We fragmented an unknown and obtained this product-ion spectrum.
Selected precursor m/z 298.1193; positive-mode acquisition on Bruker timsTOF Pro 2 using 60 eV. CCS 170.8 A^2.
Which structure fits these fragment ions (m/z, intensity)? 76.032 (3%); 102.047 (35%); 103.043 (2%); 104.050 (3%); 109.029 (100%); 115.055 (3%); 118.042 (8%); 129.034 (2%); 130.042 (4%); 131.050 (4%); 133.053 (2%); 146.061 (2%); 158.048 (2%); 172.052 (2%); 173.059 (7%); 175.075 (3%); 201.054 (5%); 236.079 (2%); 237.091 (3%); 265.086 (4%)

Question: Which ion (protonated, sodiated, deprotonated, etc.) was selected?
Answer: [M+H]+
Question: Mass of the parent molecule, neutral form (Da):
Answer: 297.1113
Question: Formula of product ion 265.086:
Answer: C15H11N3O2+
Question: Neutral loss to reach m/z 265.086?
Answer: CH5O
Question: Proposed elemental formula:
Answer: C16H15N3O3
Question: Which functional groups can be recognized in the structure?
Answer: amide; methoxy; benzene ring; furan; pyrazole
Question: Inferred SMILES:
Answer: COc1ccccc1-c1cc(NC(=O)c2ccoc2C)[nH]n1
Question: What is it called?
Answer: N-[3-(2-methoxyphenyl)-1H-pyrazol-5-yl]-2-methylfuran-3-carboxamide
